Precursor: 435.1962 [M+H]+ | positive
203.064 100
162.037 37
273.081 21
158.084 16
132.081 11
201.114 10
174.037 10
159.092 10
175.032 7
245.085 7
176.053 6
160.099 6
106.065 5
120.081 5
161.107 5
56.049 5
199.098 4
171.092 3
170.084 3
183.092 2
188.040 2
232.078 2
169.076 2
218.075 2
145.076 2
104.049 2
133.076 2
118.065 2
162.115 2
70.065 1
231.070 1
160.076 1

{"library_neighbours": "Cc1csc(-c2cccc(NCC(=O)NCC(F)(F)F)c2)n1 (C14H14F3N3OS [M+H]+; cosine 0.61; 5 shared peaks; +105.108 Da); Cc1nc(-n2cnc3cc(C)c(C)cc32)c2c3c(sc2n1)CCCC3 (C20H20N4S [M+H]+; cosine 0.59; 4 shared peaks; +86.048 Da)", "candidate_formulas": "C23H26N6OS (+0.1 ppm), C15H28ClFN10S (-0.6 ppm), C15H36ClN4O4PS (+1.3 ppm), C18H36ClFO6S (-3.7 ppm); 88 CHNOPSFCl formulas within 5 ppm", "formula": "C23H26N6OS", "fragments": "273.081 C13H13N4OS+; 203.064 C11H11N2S+; 158.084 C10H10N2+", "smiles": "c1cc(N2CCn3c(SCC(=O)N4CCN(c5ccccc5)CC4)nnc32)ccc1C", "instrument": "Orbitrap ID-X", "collision_energy": "NCE 60%"}
